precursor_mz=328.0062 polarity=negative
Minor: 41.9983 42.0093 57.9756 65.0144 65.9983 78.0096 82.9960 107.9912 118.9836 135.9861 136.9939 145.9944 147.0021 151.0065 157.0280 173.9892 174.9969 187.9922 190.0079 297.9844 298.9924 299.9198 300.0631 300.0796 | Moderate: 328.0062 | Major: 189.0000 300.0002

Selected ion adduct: [M-H]-. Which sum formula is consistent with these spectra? C14H8ClN5OS. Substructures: benzene ring, thiophene, aryl chloride. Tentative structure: n1cc(-c2nnnn2-c2ccc(Cl)cc2)c(-c2cccs2)o1. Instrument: Orbitrap ID-X, MSn scans merged into one pseudo-MS2. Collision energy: merged NCE 20/30/40/60.
